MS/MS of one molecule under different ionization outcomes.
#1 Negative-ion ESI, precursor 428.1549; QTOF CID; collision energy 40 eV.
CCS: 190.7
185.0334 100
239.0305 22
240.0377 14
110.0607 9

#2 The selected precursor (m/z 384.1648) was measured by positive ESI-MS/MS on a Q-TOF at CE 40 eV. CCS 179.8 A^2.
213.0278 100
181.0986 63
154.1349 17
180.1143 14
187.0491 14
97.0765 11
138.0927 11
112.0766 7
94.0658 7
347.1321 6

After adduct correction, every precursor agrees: 383.1567 from 428.1549 as [M+HCOO]-, 383.1575 from 384.1648 as [M+H]+.
Elemental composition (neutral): C17H20F3N5O2
What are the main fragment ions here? from the [M+HCOO]- precursor, 185.0334 C8H4F3N2-; 110.0607 C6H8NO-
Assigned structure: c1cccn2c(C(=O)N3CCCC(C(=O)NCCN)C3)c(C(F)(F)F)nc12
